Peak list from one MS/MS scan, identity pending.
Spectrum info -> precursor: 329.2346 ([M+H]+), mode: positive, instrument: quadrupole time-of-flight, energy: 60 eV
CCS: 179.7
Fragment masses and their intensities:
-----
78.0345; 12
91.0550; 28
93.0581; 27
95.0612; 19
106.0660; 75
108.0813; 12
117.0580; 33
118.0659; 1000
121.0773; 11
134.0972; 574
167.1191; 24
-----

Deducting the [M+H]+ adduct from the precursor gives 329.2346 - 1.0073 = 328.2273 Da.
Of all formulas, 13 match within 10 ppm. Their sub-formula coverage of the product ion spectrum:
C16H29FN4O2 -0.4 ppm, 44%
C19H28N4O +3.1 ppm, 99%
C12H25FN10 +7.8 ppm, 98%
For C19H28N4O, m/z 167.1191 corresponds to C9H15N2O+; C12H25FN10 offers no such fragment.
Taking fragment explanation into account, C19H28N4O ranks highest (+3.1 ppm; RDBE 8).
Reading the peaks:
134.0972 C9H12N+, loss of C10H17N3O
118.0659 C8H8N+, loss of C11H21N3O
117.0580 C8H7N+, loss of C11H22N3O
106.0660 C7H8N+, loss of C12H21N3O
Substructures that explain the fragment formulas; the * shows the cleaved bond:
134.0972 *C(C)c1ncccc1CC
106.0660 *c1ncccc1CC
We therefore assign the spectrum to CC(NCC1CCCOC1c1ccnn1C)c1ncccc1CC, a compound of formula C19H28N4O.
